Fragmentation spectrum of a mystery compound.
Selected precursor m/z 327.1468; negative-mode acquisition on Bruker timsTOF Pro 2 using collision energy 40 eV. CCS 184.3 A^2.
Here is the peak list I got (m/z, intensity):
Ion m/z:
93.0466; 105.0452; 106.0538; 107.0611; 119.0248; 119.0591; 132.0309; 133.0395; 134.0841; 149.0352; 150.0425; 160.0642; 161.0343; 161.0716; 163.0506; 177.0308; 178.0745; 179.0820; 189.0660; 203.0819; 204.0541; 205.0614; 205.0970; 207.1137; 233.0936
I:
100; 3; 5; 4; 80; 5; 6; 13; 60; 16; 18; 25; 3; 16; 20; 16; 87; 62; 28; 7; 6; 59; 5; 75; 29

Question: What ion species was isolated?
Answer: [M-H]-
Question: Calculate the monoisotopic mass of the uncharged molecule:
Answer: 328.1535
Question: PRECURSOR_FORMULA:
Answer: C17H19N4O3-
Question: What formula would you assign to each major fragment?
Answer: 207.1137 C11H15N2O2-; 179.0820 C9H11N2O2-; 178.0745 C9H10N2O2-; 119.0248 C6H3N2O-; 93.0466 C5H5N2-
Question: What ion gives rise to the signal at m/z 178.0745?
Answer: C9H10N2O2-
Question: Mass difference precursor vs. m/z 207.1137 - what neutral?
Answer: C6H4N2O
Question: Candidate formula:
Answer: C17H20N4O3
Question: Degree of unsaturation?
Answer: 10
Question: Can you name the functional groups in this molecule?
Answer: ester, amide, aniline nitrogen, benzene ring, pyrimidine
Question: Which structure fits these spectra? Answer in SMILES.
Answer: CCNc1ccc(C(=O)OCC)cc1NC(=O)Cc1cncnc1
